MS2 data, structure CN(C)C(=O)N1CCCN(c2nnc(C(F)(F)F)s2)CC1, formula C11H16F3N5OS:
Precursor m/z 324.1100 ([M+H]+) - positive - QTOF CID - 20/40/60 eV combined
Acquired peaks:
279.0528|100 "C9H10F3N4OS+"
324.1102|77 "C11H17F3N5OS+"
72.0452|20 "C3H6NO+"
251.0255|19
236.0476|16 "C8H9F3N3S+"
182.0005|12 "C4H3F3N3S+"
196.0158|11 "C5H5F3N3S+"
208.0162|7 "C6H5F3N3S+"
237.0451|4
210.0312|4 "C6H7F3N3S+"
152.9737|3 "C3F3N2S+"
CCS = 161.9
